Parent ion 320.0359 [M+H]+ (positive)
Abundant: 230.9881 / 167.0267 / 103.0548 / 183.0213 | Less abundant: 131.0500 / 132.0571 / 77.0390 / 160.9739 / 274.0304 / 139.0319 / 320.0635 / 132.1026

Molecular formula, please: C12H14ClNO5S. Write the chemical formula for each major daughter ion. 230.9881 C9H8ClO3S+, 167.0267 C9H8ClO+, 103.0548 C8H7+. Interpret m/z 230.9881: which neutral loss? C3H7NO2. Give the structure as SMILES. C1(C)Cc2cc(S(=O)(=O)N(C)CC(=O)O)cc(Cl)c2O1. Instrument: Bruker timsTOF Pro 2. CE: stepped 20/40/60 eV. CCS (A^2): 168.2.
